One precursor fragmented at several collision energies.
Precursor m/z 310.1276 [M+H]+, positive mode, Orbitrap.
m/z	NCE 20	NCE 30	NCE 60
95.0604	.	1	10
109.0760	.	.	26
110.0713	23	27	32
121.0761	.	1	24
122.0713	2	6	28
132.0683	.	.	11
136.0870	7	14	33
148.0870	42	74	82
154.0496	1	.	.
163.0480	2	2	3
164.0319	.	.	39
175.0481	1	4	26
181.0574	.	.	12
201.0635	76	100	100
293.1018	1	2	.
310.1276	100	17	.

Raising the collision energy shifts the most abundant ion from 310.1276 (C14H15F3N5+) to 201.0635 (C9H8F3N2+).
For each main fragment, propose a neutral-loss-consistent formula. 201.0635 C9H8F3N2+; 181.0574 C9H7F2N2+; 175.0481 C7H6F3N2+; 148.0870 C8H10N3+; 136.0870 C7H10N3+; 122.0713 C6H8N3+; 121.0761 C7H9N2+; 110.0713 C5H8N3+
Anyone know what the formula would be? C14H14F3N5
Putative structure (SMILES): Cc1cc(NC2CN(c3cc(C(F)(F)F)ccn3)C2)ncn1
Identity: 6-methyl-N-{1-[4-(trifluoromethyl)pyridin-2-yl]azetidin-3-yl}pyrimidin-4-amine
